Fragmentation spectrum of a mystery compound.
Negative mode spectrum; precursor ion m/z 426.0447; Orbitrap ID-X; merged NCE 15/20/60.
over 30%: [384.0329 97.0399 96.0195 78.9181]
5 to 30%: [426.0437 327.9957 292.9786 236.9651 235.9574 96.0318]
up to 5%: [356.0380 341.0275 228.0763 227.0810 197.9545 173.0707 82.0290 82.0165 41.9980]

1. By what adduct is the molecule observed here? [M-H]-
2. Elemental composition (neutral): C20H18BrN3O3
3. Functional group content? amide; benzene ring; aryl bromide
4. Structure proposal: Cc1cc(NC(=O)C(Cc2ccccc2)NC(=O)c2cccc(Br)c2)no1
